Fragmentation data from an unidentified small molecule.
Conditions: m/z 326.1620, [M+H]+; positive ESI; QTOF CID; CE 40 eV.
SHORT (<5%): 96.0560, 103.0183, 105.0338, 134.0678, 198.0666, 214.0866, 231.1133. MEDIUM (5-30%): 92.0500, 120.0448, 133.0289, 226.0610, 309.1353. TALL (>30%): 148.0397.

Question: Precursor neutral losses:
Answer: H3N (ammonia) to 309.1353
Question: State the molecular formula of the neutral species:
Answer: C17H19N5O2
Question: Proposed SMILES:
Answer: NC(=O)c1cccc(C(=O)N2CCC(Nc3cccnn3)CC2)c1
